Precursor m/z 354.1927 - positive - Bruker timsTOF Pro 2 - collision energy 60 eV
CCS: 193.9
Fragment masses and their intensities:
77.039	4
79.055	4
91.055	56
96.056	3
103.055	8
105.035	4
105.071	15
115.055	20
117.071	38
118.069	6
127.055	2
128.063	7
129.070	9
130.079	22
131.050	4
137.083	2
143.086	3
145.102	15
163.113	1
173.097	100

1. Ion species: [M+H]+
2. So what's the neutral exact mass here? 353.1852
3. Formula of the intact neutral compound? C19H23N5O2
4. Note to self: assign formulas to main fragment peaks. 173.097 C12H13O+, 145.102 C11H13+, 130.079 C10H10+, 129.070 C10H9+, 117.071 C9H9+, 115.055 C9H7+, 105.071 C8H9+, 91.055 C7H7+
5. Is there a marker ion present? 105.035 = benzoyl, 91.055 = benzyl/tropylium
6. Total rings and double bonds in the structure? 11
7. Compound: 7-(4-cyclopentylbenzoyl)-3-methyl-5H,6H,7H,8H-[1,2,4]triazolo[4,3-a]pyrazine-6-carboxamide
8. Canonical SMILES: Cc1nnc2n1CC(C(N)=O)N(C(=O)c1ccc(C3CCCC3)cc1)C2
